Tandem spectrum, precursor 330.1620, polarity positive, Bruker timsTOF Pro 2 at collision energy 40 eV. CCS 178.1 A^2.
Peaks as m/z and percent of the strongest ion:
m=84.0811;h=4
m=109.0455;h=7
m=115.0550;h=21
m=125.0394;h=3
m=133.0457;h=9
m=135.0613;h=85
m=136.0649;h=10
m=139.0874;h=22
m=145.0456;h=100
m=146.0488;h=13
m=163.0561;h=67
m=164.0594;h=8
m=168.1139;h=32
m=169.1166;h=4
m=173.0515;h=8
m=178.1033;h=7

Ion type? [M+H]+
Neutral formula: C18H20FN3O2
What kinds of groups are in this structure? amide, benzene ring, piperidine, aryl fluoride
Annotated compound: 1-[2-(2-fluorophenyl)cyclopropanecarbonyl]-3-(3-methyl-1,2,4-oxadiazol-5-yl)piperidine
Molecular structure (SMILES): Cc1noc(C2CCCN(C(=O)C3CC3c3ccccc3F)C2)n1
